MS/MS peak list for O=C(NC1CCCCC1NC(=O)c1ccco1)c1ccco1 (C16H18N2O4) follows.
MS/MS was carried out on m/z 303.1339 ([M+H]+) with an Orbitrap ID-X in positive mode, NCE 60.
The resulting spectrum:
mz,I,label
69.0331,3,C4H5O+
79.0538,4,C6H7+
81.0694,29,C6H9+
95.0123,100,C5H3O2+
98.0960,3,C6H12N+
112.0388,29,C5H6NO2+
137.0113,2,
